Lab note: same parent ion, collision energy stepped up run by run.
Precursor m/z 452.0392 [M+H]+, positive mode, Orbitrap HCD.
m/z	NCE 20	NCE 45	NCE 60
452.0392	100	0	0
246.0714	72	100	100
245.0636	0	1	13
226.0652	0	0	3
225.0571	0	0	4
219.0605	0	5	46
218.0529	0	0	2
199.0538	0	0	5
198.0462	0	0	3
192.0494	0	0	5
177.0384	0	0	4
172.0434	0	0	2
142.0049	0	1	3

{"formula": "C18H12ClF2N5O3S", "smiles": "COc1ncc(Cl)cc1S(=O)(=O)Nc1ccc(F)c(C#Cc2cnc(N)nc2)c1F", "name": "GCN2iB"}
